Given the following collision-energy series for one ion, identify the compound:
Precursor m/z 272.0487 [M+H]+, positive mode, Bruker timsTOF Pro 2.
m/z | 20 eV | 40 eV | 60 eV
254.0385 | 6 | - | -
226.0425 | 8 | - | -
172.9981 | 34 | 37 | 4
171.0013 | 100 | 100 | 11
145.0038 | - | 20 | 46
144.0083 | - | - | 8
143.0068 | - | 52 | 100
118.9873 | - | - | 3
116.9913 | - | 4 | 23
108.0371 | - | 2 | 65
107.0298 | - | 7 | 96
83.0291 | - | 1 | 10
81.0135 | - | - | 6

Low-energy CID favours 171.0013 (C8H5ClFO+), whereas high-energy CID favours 143.0068 (C7H5ClF+).
Q: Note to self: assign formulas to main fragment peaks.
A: 171.0013 C8H5ClFO+, 143.0068 C7H5ClF+, 108.0371 C7H5F+, 107.0298 C7H4F+
Q: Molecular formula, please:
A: C12H11ClFNO3
Q: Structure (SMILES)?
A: Cc1cc(C(=O)NC2(C(=O)O)CC2)c(Cl)cc1F
